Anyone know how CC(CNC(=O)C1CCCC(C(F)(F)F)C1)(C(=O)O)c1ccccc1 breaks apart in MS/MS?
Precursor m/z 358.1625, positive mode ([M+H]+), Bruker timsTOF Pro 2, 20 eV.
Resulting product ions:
strong (>30%): 312.1576 [C17H21F3NO+] 340.1525 [C18H21F3NO2+]
medium (5-30%): 134.0969 [C9H12N+] 358.1628 [C18H23F3NO3+]
weak (<5%): 151.0734 [C7H10F3+] 180.1025
Collision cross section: 176.8
